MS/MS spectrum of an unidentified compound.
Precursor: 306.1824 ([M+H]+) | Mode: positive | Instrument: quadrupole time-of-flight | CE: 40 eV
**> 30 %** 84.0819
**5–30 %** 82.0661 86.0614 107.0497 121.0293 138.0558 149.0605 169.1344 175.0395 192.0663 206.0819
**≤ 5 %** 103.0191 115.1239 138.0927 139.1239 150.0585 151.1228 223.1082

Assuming [M+H]+, what neutral mass results? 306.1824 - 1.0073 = 305.1751 Da.
10 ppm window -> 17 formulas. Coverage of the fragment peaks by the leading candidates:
C9H23N9OS +1.6 ppm, 99%
C16H23N3O3 +3.9 ppm, 98%
C11H24ClN7O +6.7 ppm, 93%
Tie-break: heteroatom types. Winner C16H23N3O3 (+3.9 ppm, RDBE 7); runner-up C9H23N9OS needs more element kinds.
Interpretation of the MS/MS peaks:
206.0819 C11H12NO3+, loss of C5H12N2
175.0395 C10H7O3+, loss of C6H17N3
169.1344 C9H17N2O+, loss of C7H7NO2
149.0605 C9H9O2+, loss of C7H15N3O
138.0558 C7H8NO2+, loss of C9H16N2O
121.0293 C7H5O2+, loss of C9H19N3O
107.0497 C7H7O+, loss of C9H17N3O2
86.0614 C4H8NO+, loss of C12H16N2O2
84.0819 C5H10N+, loss of C11H14N2O3; tetrahydropyridinium (piperidine type)
Portions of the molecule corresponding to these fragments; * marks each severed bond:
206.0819 *C(=O)c1ccc(OCCC(=O)N(*)C)cc1
175.0395 *C(=O)CCOc1ccc(C(*)=O)cc1
169.1344 *CCC(=O)N(C)C1CCNCC1
138.0558 *Oc1ccc(C(N)=O)cc1
Taken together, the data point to CN(C(=O)CCOc1ccc(C(N)=O)cc1)C1CCNCC1 (C16H23N3O3).
